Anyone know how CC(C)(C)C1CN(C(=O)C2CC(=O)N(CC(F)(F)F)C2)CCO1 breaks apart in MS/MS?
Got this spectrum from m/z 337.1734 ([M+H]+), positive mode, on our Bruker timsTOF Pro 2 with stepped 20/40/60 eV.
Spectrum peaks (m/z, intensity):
m/z	Height	Annotation
74.060	0.240	C3H8NO+
92.031	0.114	C3H4F2N+
99.045	0.343	C5H7O2+
110.022	0.110	C3H3F3N+
112.038	0.221	C3H5F3N+
144.139	0.213	C8H18NO+
146.042	0.108
166.048	0.279	C6H7F3NO+
237.085	0.122	C9H12F3N2O2+
238.069	0.177	C9H11F3NO3+
267.095	0.767	C10H14F3N2O3+
337.174	1.000	C15H24F3N2O3+
Ion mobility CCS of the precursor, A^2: 177.6
